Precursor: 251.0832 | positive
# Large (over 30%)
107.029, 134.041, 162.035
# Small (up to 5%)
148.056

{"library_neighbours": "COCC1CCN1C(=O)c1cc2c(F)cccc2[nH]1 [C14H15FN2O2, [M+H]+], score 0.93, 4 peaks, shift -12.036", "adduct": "[M+H]+", "candidate_formulas": "C12H11FN2O3 (+2.2 ppm), C9H16Cl2N4 (+2.9 ppm), C11H16ClFO3 (-5.1 ppm); 24 CHNOPSFCl formulas within 10 ppm", "formula": "C12H11FN2O3", "precursor_ion": "C12H12FN2O3+", "smiles": "O=C(O)CCNC(=O)c1cc2c(F)cccc2[nH]1", "instrument": "Bruker timsTOF Pro 2", "collision_energy": "40 eV", "ccs": "153.7"}
